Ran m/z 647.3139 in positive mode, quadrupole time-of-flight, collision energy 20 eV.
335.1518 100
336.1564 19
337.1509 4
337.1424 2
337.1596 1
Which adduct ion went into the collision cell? [2M+Na]+
Proposed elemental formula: C14H24N4O2S
